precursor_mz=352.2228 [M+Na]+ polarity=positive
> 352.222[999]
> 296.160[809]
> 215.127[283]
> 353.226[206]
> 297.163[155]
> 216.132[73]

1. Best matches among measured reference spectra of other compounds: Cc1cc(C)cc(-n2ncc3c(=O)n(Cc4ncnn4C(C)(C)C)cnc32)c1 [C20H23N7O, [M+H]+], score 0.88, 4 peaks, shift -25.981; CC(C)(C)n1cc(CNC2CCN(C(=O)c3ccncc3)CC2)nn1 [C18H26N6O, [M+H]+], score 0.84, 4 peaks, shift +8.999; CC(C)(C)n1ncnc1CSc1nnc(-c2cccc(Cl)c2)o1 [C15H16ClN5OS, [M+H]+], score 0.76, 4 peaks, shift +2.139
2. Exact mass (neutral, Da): 329.2328
3. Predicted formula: C17H27N7
4. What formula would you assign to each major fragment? 296.160 C13H19N7Na+, 215.127 C10H16N4Na+
5. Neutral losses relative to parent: C4H8 (butene) to 296.160
6. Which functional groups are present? tertiary amine; pyrrolidine
7. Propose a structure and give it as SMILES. CN(C)c1ccc(C2CCCN2Cc2ncnn2C(C)(C)C)nn1
8. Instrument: Bruker timsTOF Pro 2
9. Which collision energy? stepped 20/40/60 eV
10. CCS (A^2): 189.2
